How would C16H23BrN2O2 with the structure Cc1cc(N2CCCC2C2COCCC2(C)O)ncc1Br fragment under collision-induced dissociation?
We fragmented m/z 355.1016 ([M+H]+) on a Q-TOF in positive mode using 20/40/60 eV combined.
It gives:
mz,intensity,formula
169.960,13,C6H5BrN+
223.994,6,C9H9BrN2+
239.019,100,C10H12BrN2+
337.091,11,C16H22BrN2O+
355.102,42,C16H24BrN2O2+
Ion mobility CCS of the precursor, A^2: 171.7
